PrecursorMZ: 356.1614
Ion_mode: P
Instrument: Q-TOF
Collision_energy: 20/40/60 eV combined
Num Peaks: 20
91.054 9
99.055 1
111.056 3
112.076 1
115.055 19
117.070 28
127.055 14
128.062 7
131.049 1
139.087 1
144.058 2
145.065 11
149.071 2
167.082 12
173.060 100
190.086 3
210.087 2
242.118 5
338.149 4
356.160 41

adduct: [M+H]+
formula: C19H21N3O4
smiles: CCc1c(C(=O)NC2COCC2Oc2cnn(C)c2)oc2ccccc12
